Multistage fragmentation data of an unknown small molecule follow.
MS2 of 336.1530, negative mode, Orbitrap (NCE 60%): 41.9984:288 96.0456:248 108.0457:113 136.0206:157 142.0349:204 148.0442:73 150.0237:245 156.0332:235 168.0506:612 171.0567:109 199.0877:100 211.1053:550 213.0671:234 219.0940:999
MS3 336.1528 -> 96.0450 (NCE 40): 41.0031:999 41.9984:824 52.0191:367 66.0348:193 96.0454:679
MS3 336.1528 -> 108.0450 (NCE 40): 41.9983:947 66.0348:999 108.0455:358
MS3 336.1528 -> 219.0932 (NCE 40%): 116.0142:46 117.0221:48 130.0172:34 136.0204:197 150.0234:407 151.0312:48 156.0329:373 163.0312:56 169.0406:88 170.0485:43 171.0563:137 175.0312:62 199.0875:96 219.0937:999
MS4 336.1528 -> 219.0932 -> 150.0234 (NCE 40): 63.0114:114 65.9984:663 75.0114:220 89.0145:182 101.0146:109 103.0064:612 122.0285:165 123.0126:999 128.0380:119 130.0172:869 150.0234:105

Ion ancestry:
C17H20F2N3O2- -(C12H14F2N2O)-> C5H6NO-
C17H20F2N3O2- -(C11H14F2N2O)-> C6H6NO-
Which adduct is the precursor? [M-H]-. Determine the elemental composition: C17H21F2N3O2. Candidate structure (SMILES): O=C1CCCC(C(=O)Nc2cc(F)c(F)cc2N2CCCCC2)N1.
